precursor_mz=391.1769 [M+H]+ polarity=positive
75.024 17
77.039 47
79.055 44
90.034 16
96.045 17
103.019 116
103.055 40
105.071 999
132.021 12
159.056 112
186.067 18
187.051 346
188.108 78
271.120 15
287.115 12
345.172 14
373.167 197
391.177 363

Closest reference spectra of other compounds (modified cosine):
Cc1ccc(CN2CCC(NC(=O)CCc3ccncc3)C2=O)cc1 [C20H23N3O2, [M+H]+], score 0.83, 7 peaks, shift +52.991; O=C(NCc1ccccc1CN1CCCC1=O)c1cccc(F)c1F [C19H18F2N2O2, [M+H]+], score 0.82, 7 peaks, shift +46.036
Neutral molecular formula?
C22H22N4O3
List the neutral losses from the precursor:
H2O (water) to 373.167
Are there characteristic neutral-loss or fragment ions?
77.039 = phenyl
Structure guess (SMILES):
Cc1ccc(CN2CCC(NC(=O)c3ccc(-c4nc(C)no4)cc3)C2=O)cc1
Name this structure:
4-(3-methyl-1,2,4-oxadiazol-5-yl)-N-{1-[(4-methylphenyl)methyl]-2-oxopyrrolidin-3-yl}benzamide
Instrument:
Bruker timsTOF Pro 2
Energy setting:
20/40/60 eV combined
Collision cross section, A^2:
205.7
